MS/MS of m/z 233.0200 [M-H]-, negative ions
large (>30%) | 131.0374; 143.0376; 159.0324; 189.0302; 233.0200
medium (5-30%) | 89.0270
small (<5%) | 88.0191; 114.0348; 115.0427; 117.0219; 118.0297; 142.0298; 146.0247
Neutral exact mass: 234.0277. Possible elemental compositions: C13H11ClS (+1.2 ppm), C10H6N2O5 (-1.7 ppm), C6H2F4N6 (-1.8 ppm), C9H12FO2PS (-2.9 ppm); 11 CHNOPSFCl formulas within 5 ppm. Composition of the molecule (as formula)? C10H6N2O5. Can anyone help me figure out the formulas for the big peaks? 189.0302 C9H5N2O3-; 159.0324 C9H5NO2-; 143.0376 C9H5NO-; 115.0427 C8H5N-. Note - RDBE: 9. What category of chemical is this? Organoheterocyclic compounds > Quinolines and derivatives > Quinoline carboxylic acids. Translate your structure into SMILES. O=C(O)c1c[nH]c2c([N+](=O)[O-])cccc2c1=O. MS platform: Orbitrap ID-X, MSn scans merged into one pseudo-MS2. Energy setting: stepped or merged NCE 20/30/40/60.
